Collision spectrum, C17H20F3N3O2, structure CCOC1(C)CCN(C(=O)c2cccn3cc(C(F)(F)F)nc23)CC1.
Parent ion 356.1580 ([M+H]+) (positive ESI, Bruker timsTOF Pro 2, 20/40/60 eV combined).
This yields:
strong (>30%): 213.028 [C9H4F3N2O+] 242.054 [C10H7F3N3O+] 310.117 [C15H15F3N3O+]
medium (5-30%): 81.071 [C6H9+] 165.026 [C8H3F2N2+] 185.033 [C8H4F3N2+] 230.054 [C9H7F3N3O+] 231.041
CCS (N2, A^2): 176.0
